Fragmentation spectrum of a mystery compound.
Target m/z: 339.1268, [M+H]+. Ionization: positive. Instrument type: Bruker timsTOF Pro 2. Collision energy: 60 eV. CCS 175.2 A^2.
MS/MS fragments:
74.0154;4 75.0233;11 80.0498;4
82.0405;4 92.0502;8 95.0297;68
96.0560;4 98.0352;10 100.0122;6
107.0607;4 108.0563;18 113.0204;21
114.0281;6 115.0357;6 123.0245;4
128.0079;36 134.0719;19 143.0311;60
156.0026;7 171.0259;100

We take [M+H]+, so the intact neutral weighs 339.1268 - 1.0073 = 338.1195 Da.
formula_candidates=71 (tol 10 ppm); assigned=C15H16F2N4O3; error=+1.4 ppm; rdbe=9
The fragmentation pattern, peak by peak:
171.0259 C8H5F2O2+, loss of C7H12N4O
143.0311 C7H5F2O+, loss of C8H12N4O2
115.0357 C6H5F2+, loss of C9H12N4O3
113.0204 C6H3F2+, loss of C9H14N4O3
107.0607 C6H7N2+, loss of C9H10F2N2O3
98.0352 C3H4N3O+, loss of C12H13F2NO2
96.0560 C4H6N3+, loss of C11H11F2NO3
95.0297 C6H4F+, loss of C9H13FN4O3
80.0498 C5H6N+, loss of C10H11F2N3O3
Identified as COc1ccc(F)c(C(=O)NCC2CCC(c3ncn[nH]3)O2)c1F (molecular formula C15H16F2N4O3).
